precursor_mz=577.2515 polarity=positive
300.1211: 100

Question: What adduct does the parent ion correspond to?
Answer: [2M+Na]+
Question: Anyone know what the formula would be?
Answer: C15H19NO4
Question: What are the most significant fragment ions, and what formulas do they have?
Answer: 300.1211 C15H19NNaO4+
Question: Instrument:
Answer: Bruker timsTOF Pro 2
Question: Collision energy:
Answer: 20 eV
Question: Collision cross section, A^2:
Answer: 232.4
